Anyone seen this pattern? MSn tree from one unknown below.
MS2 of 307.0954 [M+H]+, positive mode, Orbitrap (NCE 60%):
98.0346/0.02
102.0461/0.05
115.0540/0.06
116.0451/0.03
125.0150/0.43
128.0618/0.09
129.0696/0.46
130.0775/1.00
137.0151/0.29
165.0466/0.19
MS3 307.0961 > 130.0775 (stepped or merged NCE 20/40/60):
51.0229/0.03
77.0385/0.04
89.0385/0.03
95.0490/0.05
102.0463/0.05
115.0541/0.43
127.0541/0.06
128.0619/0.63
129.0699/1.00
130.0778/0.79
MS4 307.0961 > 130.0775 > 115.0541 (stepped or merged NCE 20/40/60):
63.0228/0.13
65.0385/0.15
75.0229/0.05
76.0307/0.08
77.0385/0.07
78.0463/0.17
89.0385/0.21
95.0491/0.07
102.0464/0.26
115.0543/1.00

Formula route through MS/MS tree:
C14H16ClN4O2+ -(C4H6ClN4O2)-> C10H10+ -(CH3)-> C9H7+
1. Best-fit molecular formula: C14H15ClN4O2
2. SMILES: O=C(NCc1n[nH]c(=O)[nH]1)C1(c2cccc(Cl)c2)CCC1
